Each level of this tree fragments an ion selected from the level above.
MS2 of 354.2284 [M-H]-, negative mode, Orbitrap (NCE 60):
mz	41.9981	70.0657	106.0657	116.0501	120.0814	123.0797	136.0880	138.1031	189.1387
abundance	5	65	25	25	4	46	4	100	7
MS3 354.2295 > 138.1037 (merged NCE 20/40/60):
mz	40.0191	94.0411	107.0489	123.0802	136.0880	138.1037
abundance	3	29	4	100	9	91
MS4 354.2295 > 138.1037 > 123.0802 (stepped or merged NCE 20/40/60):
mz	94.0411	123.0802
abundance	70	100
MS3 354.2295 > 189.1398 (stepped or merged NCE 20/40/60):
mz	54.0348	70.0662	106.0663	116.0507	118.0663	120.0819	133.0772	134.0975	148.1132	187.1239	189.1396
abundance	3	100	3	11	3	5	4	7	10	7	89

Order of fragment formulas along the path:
C20H28N5O- -(C13H16N2O)-> C7H12N3- -(CH3)-> C6H9N3-
C20H28N5O- -(C8H11N3O)-> C12H17N2-
Question: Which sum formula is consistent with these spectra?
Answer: C20H29N5O
Question: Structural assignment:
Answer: CCCc1cc(NC(=O)N2Cc3ccccc3N(C)CC2CC)n(C)n1
